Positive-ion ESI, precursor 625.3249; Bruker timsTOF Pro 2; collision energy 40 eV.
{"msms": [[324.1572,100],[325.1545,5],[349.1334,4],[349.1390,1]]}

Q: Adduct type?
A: [2M+Na]+
Q: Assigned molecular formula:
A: C18H23NO3
Q: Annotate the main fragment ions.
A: 324.1572 C18H23NNaO3+
